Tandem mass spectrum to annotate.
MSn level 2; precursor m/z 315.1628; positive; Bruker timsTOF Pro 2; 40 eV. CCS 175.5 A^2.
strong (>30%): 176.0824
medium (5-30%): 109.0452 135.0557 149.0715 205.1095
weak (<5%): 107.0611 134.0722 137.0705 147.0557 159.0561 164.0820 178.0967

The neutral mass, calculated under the [M+H]+ assumption, is 315.1628 - 1.0073 = 314.1555 Da.
Neutral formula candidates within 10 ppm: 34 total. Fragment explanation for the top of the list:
C14H20F2N4O2 +0.3 ppm, 93%
C17H19FN4O +3.9 ppm, 94%
C14H23FN4OS -6.8 ppm, 93%
C12H22N6O2S +9.6 ppm, 84%
Fragment-based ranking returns C17H19FN4O; error = +3.9 ppm, RDBE = 10.
Main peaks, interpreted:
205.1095 C10H13N4O+, loss of C7H7F
176.0824 C9H10N3O+, loss of C8H10FN
149.0715 C8H9N2O+, loss of C9H11FN2
147.0557 C8H7N2O+, loss of C9H13FN2
109.0452 C7H6F+, loss of C10H14N4O; fluorobenzyl
The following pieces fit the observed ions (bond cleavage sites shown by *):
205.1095 *N(C)Cc1nc(N)c2c(C)c(C)oc2n1
176.0824 *Cc1nc(N)c2c(C)c(C)oc2n1
149.0715 *c1nc(*)c2c(C)c(C)oc2n1
147.0557 *c1nc(*)c2c(C)c(C)oc2n1
Structure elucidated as Cc1oc2nc(CN(C)Cc3cccc(F)c3)nc(N)c2c1C; its formula is C17H19FN4O.
